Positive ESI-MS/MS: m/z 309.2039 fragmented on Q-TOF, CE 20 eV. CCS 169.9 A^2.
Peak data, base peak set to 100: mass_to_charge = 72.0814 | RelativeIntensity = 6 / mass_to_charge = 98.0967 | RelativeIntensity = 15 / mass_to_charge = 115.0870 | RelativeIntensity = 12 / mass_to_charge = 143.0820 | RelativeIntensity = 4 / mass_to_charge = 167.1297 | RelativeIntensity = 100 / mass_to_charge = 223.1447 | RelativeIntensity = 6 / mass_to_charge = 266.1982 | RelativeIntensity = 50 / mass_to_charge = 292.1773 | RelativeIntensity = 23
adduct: [M+H]+
formula: C14H24N6O2
smiles: CCCC(NC(N)=O)C(=O)N1CCC(Cn2cncn2)CC1
name: [(2R)-1-oxo-1-{4-[(1H-1,2,4-triazol-1-yl)methyl]piperidin-1-yl}pentan-2-yl]urea
